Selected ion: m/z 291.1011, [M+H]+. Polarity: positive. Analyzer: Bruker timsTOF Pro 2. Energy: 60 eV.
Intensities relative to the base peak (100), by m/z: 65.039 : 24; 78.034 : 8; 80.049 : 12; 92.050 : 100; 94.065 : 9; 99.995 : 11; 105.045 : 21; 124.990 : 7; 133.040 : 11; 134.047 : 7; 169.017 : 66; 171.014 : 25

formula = C14H15ClN4O
smiles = Cc1nccc(NC(=O)N(C)Cc2cccnc2)c1Cl
name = 1-(3-chloro-2-methylpyridin-4-yl)-3-methyl-3-[(pyridin-3-yl)methyl]urea
